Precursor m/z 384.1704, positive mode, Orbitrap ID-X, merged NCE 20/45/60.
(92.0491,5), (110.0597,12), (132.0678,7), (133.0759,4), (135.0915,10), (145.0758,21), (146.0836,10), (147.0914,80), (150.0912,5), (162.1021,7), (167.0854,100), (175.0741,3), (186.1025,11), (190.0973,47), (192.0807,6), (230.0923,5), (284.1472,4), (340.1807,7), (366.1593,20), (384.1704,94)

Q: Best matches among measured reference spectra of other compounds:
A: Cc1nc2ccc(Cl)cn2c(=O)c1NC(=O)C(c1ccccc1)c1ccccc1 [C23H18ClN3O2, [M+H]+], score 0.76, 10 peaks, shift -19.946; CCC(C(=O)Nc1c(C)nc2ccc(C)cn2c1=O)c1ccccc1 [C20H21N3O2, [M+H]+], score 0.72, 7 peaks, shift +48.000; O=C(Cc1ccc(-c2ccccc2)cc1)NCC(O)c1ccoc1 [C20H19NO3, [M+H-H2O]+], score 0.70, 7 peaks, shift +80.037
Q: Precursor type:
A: [M+H]+
Q: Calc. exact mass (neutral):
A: 383.1634
Q: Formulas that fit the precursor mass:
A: C24H21N3O2 (-0.7 ppm), C9H22F5N9S (-2.0 ppm), C17H18FN9O (+3.4 ppm), C11H25F4N5O3S (+4.4 ppm), C17H26FN5S2 (+4.6 ppm); 42 CHNOPSFCl formulas within 5 ppm
Q: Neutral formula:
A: C24H21N3O2
Q: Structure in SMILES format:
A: Cc1nc2cccc(C)n2c(=O)c1NC(=O)Cc1ccc(-c2ccccc2)cc1
